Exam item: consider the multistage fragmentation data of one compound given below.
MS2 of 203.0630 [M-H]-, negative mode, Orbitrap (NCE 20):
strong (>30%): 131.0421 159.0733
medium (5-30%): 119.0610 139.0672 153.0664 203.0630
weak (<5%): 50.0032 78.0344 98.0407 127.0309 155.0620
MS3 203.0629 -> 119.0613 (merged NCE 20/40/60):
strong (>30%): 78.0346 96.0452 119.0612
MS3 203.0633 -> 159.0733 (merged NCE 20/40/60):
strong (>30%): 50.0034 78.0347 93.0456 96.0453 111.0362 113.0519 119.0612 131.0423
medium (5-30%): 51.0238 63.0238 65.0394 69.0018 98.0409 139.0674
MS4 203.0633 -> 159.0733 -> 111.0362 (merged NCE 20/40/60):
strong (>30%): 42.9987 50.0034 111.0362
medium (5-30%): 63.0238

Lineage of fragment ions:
C8H9F2N2O2- -(CH2F2O2)-> C7H7N2-
C8H9F2N2O2- -(CO2)-> C7H9F2N2- -(C2H5F)-> C5H4FN2-
- Best-fit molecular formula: C8H10F2N2O2
- Library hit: 5-(difluoromethyl)-1-ethyl-3-methyl-1H-pyrazole-4-carboxylic acid
- What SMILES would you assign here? CCn1nc(C)c(C(=O)O)c1C(F)F
